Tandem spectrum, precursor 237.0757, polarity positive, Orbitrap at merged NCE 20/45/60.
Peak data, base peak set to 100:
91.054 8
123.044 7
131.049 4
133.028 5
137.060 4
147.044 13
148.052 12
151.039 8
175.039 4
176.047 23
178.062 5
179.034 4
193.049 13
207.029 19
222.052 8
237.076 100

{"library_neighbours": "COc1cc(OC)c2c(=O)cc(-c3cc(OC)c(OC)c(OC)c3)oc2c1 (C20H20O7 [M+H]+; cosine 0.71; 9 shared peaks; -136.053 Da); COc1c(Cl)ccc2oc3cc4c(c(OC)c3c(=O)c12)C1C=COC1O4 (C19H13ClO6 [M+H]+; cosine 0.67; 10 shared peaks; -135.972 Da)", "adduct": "[M+H]+", "neutral_mass": "236.0685", "formula": "C12H12O5", "class": "Phenylpropanoids and polyketides > Coumarins and derivatives", "np_class": "Shikimates and Phenylpropanoids / Coumarins / Simple coumarins", "smiles": "COc1cc2ccc(=O)oc2c(OC)c1OC", "name": "Dimethylfraxetin"}
